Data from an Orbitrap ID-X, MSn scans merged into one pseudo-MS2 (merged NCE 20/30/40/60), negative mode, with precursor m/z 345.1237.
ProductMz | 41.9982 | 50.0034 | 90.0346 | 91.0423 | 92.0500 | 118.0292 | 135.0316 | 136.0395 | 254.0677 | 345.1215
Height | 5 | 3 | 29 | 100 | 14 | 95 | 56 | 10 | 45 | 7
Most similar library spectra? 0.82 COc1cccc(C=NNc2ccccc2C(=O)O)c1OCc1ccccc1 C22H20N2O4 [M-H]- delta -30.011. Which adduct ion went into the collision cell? [M-H]-. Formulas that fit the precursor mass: C16H19ClN6O (+0.3 ppm), C15H19N6O2P (+0.8 ppm), C13H19F5N2O3 (-1.8 ppm), C21H18N2O3 (-2.2 ppm); 40 CHNOPSFCl formulas within 5 ppm. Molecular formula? C21H18N2O3. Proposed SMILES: O=C(O)c1ccccc1NN=Cc1ccccc1OCc1ccccc1.
